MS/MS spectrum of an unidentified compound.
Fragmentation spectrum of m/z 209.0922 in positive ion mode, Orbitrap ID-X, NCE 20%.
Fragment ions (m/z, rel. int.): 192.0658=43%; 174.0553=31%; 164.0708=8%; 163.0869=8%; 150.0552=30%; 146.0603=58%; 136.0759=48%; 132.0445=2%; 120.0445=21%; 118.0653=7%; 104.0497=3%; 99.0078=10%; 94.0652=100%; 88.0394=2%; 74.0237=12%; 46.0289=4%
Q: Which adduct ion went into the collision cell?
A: [M+H]+
Q: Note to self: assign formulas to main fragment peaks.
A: 146.0603 C9H8NO+; 136.0759 C8H10NO+; 94.0652 C6H8N+
Q: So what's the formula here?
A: C10H12N2O3
Q: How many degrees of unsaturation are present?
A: 6
Q: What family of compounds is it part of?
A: Organic oxygen compounds > Organooxygen compounds > Carbonyl compounds
Q: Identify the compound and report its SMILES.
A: Nc1ccccc1C(=O)CC(N)C(=O)O
